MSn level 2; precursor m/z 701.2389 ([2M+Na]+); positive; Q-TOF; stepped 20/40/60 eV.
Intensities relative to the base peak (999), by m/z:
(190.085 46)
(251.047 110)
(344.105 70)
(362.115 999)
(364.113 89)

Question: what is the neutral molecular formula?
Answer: C15H21N3O4S
Question: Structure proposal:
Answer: CCC(=O)N1CCCCC1C(=O)Nc1nc(CC(=O)OC)cs1
